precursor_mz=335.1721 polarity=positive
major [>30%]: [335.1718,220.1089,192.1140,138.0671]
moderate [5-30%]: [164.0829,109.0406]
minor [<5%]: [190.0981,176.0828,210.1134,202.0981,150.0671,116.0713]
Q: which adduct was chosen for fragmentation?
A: [M+H]+
Q: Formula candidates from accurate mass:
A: C17H18N8 (-1.9 ppm), C16H22N4O4 (+2.1 ppm), C16H30O3S2 (+3.6 ppm); 33 CHNOPSFCl formulas within 10 ppm
Q: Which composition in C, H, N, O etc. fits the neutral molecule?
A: C16H22N4O4
Q: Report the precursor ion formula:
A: C16H23N4O4+
Q: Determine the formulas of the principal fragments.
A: 220.1089 C11H14N3O2+; 192.1140 C10H14N3O+; 190.0981 C10H12N3O+; 176.0828 C9H10N3O+; 164.0829 C8H10N3O+; 138.0671 C6H8N3O+; 109.0406 C5H5N2O+
Q: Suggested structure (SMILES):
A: COc1ccnc(N2CCC(C(=O)N3CCC(C(=O)O)C3)CC2)n1
Q: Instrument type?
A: Bruker timsTOF Pro 2
Q: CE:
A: stepped 20/40/60 eV
Q: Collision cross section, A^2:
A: 173.9
